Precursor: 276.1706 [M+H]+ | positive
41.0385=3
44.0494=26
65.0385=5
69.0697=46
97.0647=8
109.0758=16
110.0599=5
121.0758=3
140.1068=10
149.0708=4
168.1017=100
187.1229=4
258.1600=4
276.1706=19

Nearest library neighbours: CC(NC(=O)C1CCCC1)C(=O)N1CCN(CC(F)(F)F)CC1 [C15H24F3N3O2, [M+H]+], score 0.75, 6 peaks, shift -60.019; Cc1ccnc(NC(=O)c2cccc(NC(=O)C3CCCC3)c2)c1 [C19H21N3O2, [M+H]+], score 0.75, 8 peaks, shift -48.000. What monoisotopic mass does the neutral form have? 275.1634. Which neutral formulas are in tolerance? C15H21N3O2 (-0.2 ppm), C8H21N9S (-2.7 ppm), C12H22FN3O3 (-4.3 ppm), C10H21F4N3O (+4.5 ppm); 5 CHNOPSFCl formulas within 5 ppm. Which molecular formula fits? C15H21N3O2. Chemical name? 2-(1-cyclopentyl-N-methylformamido)-N-(4-methylpyridin-2-yl)acetamide. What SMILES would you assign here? Cc1ccnc(NC(=O)CN(C)C(=O)C2CCCC2)c1. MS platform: Orbitrap ID-X, MSn scans merged into one pseudo-MS2. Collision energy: NCE 15/20/30/40/60 merged.
